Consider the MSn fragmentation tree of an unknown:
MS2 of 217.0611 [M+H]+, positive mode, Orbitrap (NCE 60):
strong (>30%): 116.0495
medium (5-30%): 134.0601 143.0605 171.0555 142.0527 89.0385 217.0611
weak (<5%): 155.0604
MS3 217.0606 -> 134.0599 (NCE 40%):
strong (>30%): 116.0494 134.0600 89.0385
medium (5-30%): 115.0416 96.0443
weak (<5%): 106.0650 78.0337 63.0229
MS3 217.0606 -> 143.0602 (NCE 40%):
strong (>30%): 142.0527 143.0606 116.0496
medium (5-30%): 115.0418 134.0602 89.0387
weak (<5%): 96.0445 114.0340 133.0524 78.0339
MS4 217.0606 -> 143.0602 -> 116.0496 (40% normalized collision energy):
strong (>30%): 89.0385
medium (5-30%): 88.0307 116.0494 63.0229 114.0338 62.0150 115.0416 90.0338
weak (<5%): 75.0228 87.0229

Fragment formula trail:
C11H9N2O3+ -(C2H2O3)-> C9H7N2+ -(CHN)-> C8H6N+
Formula	C11H8N2O3
Smiles	O=C(O)c1ccc(-c2ccccn2)[nH]c1=O
